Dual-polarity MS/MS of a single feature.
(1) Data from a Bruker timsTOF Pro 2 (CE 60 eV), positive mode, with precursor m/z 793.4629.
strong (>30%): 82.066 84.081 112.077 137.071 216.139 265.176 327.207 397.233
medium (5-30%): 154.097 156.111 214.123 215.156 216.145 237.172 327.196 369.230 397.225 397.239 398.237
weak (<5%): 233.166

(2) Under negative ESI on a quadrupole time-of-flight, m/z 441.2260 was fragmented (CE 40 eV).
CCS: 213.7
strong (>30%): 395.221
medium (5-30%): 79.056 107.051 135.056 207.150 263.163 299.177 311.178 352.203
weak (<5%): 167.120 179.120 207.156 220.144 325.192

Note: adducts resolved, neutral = 396.2278 from 793.4629 as [2M+H]+, 396.2278 from 441.2260 as [M+HCOO]-.
Formula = C21H28N6O2
Fragments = from the [2M+H]+ precursor, 233.166 C14H21N2O+, 215.156 C14H19N2+, 112.077 C6H10NO+, 84.081 C5H10N+, 82.066 C5H8N+
Smiles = O=C(NC1CCN(C(=O)CCc2ccccc2)CC1)C1CCc2nnnn2CC1
Name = N-[1-(3-phenylpropanoyl)piperidin-4-yl]-5H,6H,7H,8H,9H-[1,2,3,4]tetrazolo[1,5-a]azepine-7-carboxamide
